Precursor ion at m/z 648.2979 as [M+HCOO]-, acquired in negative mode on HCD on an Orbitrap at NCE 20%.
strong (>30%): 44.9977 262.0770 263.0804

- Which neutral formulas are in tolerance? C40H37N5O (-0.2 ppm), C30H43F5N3O2P (-2.7 ppm), C34H47F2NO2S2 (-3.2 ppm), C19H45F4N9O4S2 (+4.1 ppm), C26H46ClN7O5S (+4.5 ppm); 185 CHNOPSFCl formulas within 5 ppm
- Give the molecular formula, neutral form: C40H37N5O
- Compound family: Phenylbenzimidazoles
- Which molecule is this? Deltarasin
- Best-matching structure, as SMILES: c1ccccc1Cn1c(-c2ccc(OCC(C3CCNCC3)n3c(-c4ccccc4)nc4ccccc43)cc2)nc2ccccc21
